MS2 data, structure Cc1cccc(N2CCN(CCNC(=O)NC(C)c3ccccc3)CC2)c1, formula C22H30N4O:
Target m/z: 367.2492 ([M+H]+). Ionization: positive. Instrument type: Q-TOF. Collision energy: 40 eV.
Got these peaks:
strong (>30%)	87.0554 246.1608
medium (5-30%)	84.0808 105.0701 113.0714 134.0971 146.0970 174.1158 177.1392 203.1550 220.1811
Ion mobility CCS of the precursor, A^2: 198.9
